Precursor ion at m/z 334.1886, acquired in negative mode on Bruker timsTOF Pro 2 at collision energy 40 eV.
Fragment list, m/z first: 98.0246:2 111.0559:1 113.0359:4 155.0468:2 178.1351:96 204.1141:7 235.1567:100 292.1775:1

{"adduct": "[M-H]-", "formula": "C16H25N5O3", "smiles": "CC(=O)NCC(=O)NCC(=O)Nc1cc(CC2CCCCC2)n[nH]1"}
